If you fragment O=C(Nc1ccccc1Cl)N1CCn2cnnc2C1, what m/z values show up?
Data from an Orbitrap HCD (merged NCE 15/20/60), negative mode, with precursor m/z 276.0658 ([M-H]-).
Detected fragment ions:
**dominant (above 30% of base peak)** 123.068 [C5H7N4-] / 81.033 [C3H3N3-]
**intermediate (5-30%)** 276.066 [C12H11ClN5O-] / 82.041 [C3H4N3-] / 68.025 [C2H2N3-]
**minor (below 5%)** 126.011 [C6H5ClN-] / 96.056 [C4H6N3-] / 41.014 [CHN2-]
